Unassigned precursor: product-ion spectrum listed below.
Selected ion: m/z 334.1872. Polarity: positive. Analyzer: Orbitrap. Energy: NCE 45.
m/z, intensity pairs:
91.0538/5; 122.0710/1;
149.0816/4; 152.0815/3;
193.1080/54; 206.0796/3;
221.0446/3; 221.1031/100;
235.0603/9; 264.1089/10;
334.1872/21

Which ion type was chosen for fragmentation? [M+H]+. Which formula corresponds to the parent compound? C16H23N5O3. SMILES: Cc1cn2c3c(=O)n(CCC(C)C)c(=O)n(C)c3nc2n1CCO.
